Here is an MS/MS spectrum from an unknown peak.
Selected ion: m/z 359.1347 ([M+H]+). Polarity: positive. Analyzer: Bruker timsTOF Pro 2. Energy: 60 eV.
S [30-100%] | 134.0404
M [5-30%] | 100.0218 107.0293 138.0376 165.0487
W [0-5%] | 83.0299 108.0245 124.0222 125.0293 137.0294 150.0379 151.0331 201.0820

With [M+H]+ as the ion type, we get M = 359.1347 - 1.0073 = 358.1274.
Within 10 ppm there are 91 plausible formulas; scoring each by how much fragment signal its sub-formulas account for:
C15H20F2N4O2S -0.2 ppm, 100%
C18H19FN4OS +3.0 ppm, 100%
C16H21F2N2O3P +4.6 ppm, 100%
Coverage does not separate C18H19FN4OS from C15H20F2N4O2S; the formula is C18H19FN4OS (+3.0 ppm, RDBE 11).
Peak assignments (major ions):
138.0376 C7H8NS+, loss of C11H12FN3O
134.0404 C8H5FN+, loss of C10H15N3OS
107.0293 C7H4F+, loss of C11H16N4OS
100.0218 C4H6NS+, loss of C14H14FN3O
Answer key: N-{1-[(4-cyano-2-fluorophenyl)methyl]-3-(4-methyl-1,3-thiazol-2-yl)pyrrolidin-3-yl}acetamide (C18H19FN4OS); SMILES CC(=O)NC1(c2nc(C)cs2)CCN(Cc2ccc(C#N)cc2F)C1
